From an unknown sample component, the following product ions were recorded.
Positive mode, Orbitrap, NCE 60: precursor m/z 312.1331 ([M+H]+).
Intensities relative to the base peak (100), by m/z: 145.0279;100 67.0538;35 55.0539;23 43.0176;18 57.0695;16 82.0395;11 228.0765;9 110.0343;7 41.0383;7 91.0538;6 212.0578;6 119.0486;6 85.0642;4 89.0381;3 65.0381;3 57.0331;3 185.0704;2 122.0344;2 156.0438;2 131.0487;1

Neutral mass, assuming [M+H]+: 312.1331 - 1.0073 = 311.1258 Da.
Note: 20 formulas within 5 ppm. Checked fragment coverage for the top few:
C11H18N7O2P -0.4 ppm, 100%
C12H18ClN7O -1.0 ppm, 99%
C10H14FN9O2 +1.2 ppm, 100%
C17H17N3O3 -3.8 ppm, 100%
C8H19FN7O3P -4.1 ppm, 94%
Rather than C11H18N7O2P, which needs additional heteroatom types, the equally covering C17H17N3O3 is selected (-3.8 ppm, RDBE 11).
Given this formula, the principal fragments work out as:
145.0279 C9H5O2+, loss of C8H13N3O
67.0538 C5H7+, loss of C12H11N3O3
57.0695 C4H9+, loss of C13H9N3O3; butyl cation
55.0539 C4H7+, loss of C13H11N3O3
43.0176 C2H3O+, loss of C15H15N3O2
Rough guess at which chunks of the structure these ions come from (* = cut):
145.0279 *C(=O)c1cc2ccccc2o1
Record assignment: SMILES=C1COCCC1n1cc(NC(=O)c2cc3ccccc3o2)cn1; formula=C17H17N3O3
